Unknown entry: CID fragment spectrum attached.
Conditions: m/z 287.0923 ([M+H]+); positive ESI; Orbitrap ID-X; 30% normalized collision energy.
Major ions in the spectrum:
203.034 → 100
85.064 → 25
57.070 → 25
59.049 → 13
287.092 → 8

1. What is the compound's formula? C16H14O5
2. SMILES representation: CC1(C)OC1COc1c2ccoc2cc2oc(=O)ccc12
3. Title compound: (+)-Oxypeucedanin
4. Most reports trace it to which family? Apiaceae
